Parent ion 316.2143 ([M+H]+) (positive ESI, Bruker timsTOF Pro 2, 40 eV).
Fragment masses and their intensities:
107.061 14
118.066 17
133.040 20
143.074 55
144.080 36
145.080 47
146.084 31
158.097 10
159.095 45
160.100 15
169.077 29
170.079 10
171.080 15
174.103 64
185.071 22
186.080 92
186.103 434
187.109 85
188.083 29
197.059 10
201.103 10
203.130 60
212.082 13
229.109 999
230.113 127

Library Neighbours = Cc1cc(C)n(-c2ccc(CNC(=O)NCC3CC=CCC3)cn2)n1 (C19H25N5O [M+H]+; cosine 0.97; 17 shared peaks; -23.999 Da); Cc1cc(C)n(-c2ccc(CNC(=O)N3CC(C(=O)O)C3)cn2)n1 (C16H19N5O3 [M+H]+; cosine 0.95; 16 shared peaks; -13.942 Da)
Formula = C17H25N5O
Rdbe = 8
Name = 1-{[6-(3,5-dimethyl-1H-pyrazol-1-yl)pyridin-3-yl]methyl}-3-(3-methylbutan-2-yl)urea
Smiles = Cc1cc(C)n(-c2ccc(CNC(=O)NC(C)C(C)C)cn2)n1
